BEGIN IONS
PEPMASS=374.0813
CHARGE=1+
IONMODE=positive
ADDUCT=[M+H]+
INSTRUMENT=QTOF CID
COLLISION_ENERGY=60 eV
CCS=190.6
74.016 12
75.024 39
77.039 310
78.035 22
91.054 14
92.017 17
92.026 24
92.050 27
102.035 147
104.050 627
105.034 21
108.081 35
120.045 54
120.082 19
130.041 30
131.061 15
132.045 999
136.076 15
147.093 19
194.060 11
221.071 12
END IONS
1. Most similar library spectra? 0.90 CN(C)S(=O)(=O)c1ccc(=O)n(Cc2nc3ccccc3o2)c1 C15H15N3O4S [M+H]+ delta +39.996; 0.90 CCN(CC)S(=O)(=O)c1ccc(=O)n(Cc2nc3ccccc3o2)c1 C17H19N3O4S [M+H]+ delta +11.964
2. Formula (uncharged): C17H15N3O5S
3. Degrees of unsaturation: 12
4. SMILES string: CN(C)S(=O)(=O)c1ccc2c(c1)oc(=O)n2Cc1nc2ccccc2o1
5. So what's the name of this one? 3-[(1,3-benzoxazol-2-yl)methyl]-N,N-dimethyl-2-oxo-2,3-dihydro-1,3-benzoxazole-6-sulfonamide
